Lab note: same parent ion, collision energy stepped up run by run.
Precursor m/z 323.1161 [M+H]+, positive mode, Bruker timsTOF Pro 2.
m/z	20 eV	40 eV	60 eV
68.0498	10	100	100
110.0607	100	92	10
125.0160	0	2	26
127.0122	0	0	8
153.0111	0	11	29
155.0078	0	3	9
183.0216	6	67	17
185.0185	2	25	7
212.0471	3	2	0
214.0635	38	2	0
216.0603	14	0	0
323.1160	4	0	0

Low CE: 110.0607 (C6H8NO+) most intense. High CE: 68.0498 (C4H6N+) most intense.
- What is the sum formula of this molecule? C16H19ClN2O3
- Which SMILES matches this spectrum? COC(=O)c1ccc(Cl)c(CN(C)Cc2c(C)noc2C)c1
